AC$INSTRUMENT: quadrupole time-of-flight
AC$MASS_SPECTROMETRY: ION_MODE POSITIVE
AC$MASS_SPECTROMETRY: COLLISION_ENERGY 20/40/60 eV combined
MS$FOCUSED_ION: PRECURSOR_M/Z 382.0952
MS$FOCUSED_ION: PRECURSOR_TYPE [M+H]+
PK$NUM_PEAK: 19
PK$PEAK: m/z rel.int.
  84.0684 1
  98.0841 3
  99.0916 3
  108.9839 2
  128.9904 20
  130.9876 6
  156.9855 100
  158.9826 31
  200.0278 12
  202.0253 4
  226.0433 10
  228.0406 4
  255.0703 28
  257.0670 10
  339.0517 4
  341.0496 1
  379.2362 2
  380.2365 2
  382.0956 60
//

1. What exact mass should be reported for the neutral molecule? 381.0867
2. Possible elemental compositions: C14H17F2NO9 (+2.1 ppm), C15H19ClF3N3OS (-2.7 ppm), C15H16ClF4N3O2 (+3.2 ppm), C10H16F5N5O3S (-3.9 ppm), C11H23ClF2N3O3PS (+6.5 ppm); 146 CHNOPSFCl formulas within 10 ppm
3. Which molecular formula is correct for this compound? C15H16ClF4N3O2
4. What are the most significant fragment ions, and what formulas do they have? 339.0517 C13H12ClF4N2O2+, 226.0433 C11H10ClFNO+, 200.0278 C9H8ClFNO+, 156.9855 C7H3ClFO+, 128.9904 C6H3ClF+, 99.0916 C5H11N2+, 98.0841 C5H10N2+
5. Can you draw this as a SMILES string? O=C(CN1CCN(C(=O)c2cc(Cl)ccc2F)CC1)NCC(F)(F)F
6. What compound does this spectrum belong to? 2-[4-(5-chloro-2-fluorobenzoyl)piperazin-1-yl]-N-(2,2,2-trifluoroethyl)acetamide
